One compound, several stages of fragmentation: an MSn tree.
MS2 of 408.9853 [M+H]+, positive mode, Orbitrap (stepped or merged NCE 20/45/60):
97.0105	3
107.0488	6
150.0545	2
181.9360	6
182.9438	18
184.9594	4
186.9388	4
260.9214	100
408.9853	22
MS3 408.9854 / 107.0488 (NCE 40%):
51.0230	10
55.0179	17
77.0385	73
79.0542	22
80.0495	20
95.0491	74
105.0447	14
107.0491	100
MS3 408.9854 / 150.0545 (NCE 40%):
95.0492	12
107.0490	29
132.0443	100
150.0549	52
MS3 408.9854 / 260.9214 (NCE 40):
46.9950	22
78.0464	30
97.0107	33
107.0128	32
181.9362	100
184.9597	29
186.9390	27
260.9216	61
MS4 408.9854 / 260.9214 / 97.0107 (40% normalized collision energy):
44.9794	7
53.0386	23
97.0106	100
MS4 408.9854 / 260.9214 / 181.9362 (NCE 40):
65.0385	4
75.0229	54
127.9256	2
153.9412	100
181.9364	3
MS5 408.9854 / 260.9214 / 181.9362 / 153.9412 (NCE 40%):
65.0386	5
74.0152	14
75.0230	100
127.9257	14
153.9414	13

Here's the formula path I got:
C16H14BrN2O4S+, minus C8H8N2O gives C8H6BrO3S+, minus CH3O2S gives C7H3BrO+, minus CO gives C6H3Br+
1. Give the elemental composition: C16H13BrN2O4S
2. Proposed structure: CS(=O)(=O)c1ccc(Br)c(C(=O)Nc2ccc3c(c2)C(=O)NC3)c1
